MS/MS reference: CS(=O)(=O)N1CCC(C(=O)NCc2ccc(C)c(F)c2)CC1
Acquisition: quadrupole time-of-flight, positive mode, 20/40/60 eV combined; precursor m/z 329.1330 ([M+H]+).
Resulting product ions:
- 329.1342 9 <C15H22FN2O3S+>
- 205.0648 6
- 190.0540 5 <C7H12NO3S+>
- 162.0590 22 <C6H12NO2S+>
- 123.0613 100 <C8H8F+>
- 103.0551 9
- 84.0816 9 <C5H10N+>
- 77.0394 5
CCS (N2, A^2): 174.8
